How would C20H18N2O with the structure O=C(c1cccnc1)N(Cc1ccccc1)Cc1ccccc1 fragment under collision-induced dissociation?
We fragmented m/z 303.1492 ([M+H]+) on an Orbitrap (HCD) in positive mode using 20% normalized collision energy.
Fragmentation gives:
[108.044, 9%] = C6H6NO+,[196.112, 21%] = C14H14N+,[303.149, 100%] = C20H19N2O+
